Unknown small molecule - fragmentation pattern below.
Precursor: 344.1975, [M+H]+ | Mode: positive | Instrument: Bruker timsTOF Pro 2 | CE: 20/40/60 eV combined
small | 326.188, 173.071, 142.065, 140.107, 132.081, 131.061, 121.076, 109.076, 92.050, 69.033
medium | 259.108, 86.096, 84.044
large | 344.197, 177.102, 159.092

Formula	C19H25N3O3
Smiles	CC(C)CN1CC(C(=O)Nc2ccccc2N2CCCC2=O)CC1=O
